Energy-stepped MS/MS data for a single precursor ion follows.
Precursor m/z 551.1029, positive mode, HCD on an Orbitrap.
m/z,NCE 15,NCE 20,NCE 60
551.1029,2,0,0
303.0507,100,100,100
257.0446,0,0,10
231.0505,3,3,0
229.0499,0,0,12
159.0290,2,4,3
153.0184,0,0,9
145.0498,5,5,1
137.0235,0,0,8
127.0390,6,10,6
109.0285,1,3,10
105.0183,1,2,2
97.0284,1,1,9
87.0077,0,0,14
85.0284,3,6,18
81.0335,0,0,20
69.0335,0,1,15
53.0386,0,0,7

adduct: [M+H]+
fragments: 303.0507 C15H11O7+; 257.0446 C14H9O5+; 127.0390 C6H7O3+; 87.0077 C3H3O3+; 85.0284 C4H5O2+; 81.0335 C5H5O+; 69.0335 C4H5O+
formula: C24H22O15
np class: Shikimates and Phenylpropanoids > Flavonoids
smiles: OC1C(O)C(COC(=O)CC(=O)O)OC(Oc2c(-c3ccc(O)c(O)c3)oc3cc(O)cc(O)c3c2=O)C1O
name: Quercetin 3-O-malonylglucoside
